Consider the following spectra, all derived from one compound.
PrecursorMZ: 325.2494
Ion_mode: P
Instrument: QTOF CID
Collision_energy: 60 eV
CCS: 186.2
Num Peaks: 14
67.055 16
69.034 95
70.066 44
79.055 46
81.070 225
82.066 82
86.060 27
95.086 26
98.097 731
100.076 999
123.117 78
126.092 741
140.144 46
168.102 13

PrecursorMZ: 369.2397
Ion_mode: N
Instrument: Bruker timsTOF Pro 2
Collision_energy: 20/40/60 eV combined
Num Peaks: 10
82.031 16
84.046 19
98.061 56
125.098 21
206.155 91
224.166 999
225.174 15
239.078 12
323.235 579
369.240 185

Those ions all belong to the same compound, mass 324.2421 from 325.2494 as [M+H]+, 324.2415 from 369.2397 as [M+HCOO]-.
FORMULA	C18H32N2O3
FRAGMENTS	from the [M+HCOO]- precursor, 323.235 C18H31N2O3-, 224.166 C13H22NO2-, 206.155 C13H20NO-, 98.061 C5H8NO-
SMILES	CC(CC(=O)NCC1(O)CCCC(C)(C)C1)N1CCCCC1=O
